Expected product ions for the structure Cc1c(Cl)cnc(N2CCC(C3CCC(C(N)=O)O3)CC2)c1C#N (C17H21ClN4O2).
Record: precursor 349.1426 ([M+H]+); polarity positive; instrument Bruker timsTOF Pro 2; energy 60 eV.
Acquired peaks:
+++ [>30%]: [180.0331 [C8H7ClN3+]]
++ [5-30%]: [117.0457	118.0532 [C7H6N2+]	123.9953 [C6H3ClN+]	126.0115 [C6H5ClN+]	151.0066 [C7H4ClN2+]	153.0220 [C7H6ClN2+]	194.0486 [C9H9ClN3+]]
+ [<5%]: [77.0400 [C6H5+]	79.0554 [C6H7+]	90.0350 [C6H4N+]	91.0552 [C7H7+]	99.0010	115.0303	144.0561 [C8H6N3+]	145.0642	168.0333 [C7H7ClN3+]	178.0175 [C8H5ClN3+]	232.0643 [C12H11ClN3+]]
CCS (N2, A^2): 173.8
